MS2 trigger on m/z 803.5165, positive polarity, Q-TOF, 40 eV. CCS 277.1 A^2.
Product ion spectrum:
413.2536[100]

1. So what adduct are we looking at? [2M+Na]+
2. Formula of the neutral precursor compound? C21H34N4O3
3. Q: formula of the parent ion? C42H68N8NaO6+
4. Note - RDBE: 7
